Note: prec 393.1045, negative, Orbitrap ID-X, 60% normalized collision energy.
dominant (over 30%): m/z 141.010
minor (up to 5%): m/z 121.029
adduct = [M-H]-
formula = C19H23ClN2O3S
groups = amide; benzene ring; thiophene; aryl chloride
smiles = CCc1c(C)sc(NC(=O)CCCOc2ccc(Cl)cc2C)c1C(N)=O
